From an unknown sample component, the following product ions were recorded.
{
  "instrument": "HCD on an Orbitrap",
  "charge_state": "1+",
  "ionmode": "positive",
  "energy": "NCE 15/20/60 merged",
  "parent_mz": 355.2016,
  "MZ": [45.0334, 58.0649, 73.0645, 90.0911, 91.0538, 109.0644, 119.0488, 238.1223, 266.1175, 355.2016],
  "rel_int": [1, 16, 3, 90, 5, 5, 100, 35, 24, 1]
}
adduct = [M+H]+
precursor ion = C21H27N2O3+
diagnostic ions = 91.0538 = benzyl/tropylium
formula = C21H26N2O3
groups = amide; methoxy; benzene ring
smiles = COCCCNC(=O)C(Cc1ccccc1)NC(=O)c1ccc(C)cc1
